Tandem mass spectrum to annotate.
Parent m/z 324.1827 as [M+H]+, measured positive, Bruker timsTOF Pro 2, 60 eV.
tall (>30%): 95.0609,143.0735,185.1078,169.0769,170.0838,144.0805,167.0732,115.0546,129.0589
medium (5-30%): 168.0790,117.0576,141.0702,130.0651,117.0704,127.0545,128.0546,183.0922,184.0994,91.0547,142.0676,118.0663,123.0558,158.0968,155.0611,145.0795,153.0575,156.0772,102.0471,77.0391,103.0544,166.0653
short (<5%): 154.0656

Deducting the [M+H]+ adduct from the precursor gives 324.1827 - 1.0073 = 323.1754 Da.
My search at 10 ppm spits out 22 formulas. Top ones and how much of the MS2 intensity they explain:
C15H22FN5O2 -1.0 ppm, 82%
C18H21N5O +2.5 ppm, 86%
C16H26N3O2P -2.6 ppm, 81%
C15H25N5OS -7.9 ppm, 69%
With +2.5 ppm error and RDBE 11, C18H21N5O fits the fragments better than the alternatives.
Key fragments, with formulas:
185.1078 C12H13N2+, loss of C6H9N3O
170.0838 C11H10N2+, loss of C7H12N3O
169.0769 C11H9N2+, loss of C7H13N3O
167.0732 C12H9N+, loss of C6H13N4O
129.0589 C9H7N+, loss of C9H15N4O
117.0576 C8H7N+, loss of C10H15N4O
95.0609 C5H7N2+, loss of C13H15N3O
Pieces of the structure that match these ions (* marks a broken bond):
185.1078 *Cc1ccccc1-n1nc(C)cc1C
170.0838 *c1ccccc1-n1nc(C)cc1C
169.0769 *c1ccccc1-n1nc(C)cc1C
The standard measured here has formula C18H21N5O and structure Cc1cc(C)n(-c2ccccc2CNC(=O)Cc2cc(C)[nH]n2)n1.
